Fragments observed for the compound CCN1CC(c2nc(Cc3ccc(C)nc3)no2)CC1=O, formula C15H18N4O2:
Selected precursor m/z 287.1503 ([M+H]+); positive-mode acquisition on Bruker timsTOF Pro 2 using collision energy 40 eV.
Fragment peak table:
- faint (below 5%): 121.077
- moderate (5-30%): 287.151 [C15H19N4O2+], 202.098 [C11H12N3O+], 149.072 [C8H9N2O+], 148.087 [C8H10N3+], 112.076 [C6H10NO+], 84.045 [C4H6NO+], 79.055, 77.039 [C6H5+]
- intense (above 30% of base peak): 133.076, 107.073 [C7H9N+], 106.066 [C7H8N+]
